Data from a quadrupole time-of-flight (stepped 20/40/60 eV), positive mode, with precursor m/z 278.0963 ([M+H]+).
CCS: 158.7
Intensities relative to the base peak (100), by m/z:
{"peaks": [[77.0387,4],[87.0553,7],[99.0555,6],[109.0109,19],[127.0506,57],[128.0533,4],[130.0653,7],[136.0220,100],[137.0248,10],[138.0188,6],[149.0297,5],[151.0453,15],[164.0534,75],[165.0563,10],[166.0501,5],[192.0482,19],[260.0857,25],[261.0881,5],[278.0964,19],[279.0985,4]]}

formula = C13H15N3O2S
smiles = O=C(CN1CCSc2ccccc21)N1CCNC1=O
